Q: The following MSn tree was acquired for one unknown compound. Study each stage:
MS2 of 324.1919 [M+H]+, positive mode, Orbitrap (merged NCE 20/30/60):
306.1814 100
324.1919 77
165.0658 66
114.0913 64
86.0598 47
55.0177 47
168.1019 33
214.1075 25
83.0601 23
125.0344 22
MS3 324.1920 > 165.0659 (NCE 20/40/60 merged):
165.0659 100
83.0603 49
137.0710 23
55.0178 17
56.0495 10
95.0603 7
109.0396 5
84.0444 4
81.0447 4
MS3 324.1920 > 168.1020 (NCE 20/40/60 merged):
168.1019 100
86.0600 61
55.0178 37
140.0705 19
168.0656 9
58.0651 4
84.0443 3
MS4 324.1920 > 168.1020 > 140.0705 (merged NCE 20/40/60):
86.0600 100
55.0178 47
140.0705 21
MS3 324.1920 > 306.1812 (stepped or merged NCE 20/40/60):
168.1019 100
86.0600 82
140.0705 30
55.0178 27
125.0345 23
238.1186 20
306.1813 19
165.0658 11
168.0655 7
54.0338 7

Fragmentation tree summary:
C16H26N3O4+ -(C8H17NO2)-> C8H9N2O2+
C16H26N3O4+ -(C7H12N2O2)-> C9H14NO2+ -(C2H4)-> C7H10NO2+
C16H26N3O4+ -(H2O)-> C16H24N3O3+
{"formula": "C16H25N3O4", "smiles": "O=C(CCc1nc(C2CCCC2)no1)N1CCOCC1CCO"}
